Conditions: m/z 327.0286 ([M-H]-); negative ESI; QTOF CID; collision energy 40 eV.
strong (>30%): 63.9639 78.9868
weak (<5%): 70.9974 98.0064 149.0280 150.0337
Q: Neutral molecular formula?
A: C13H13FN2O3S2
Q: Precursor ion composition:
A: C13H12FN2O3S2-
Q: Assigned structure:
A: C(c1cc(F)ccc1NC(=O)c1scnc1C)S(C)(=O)=O
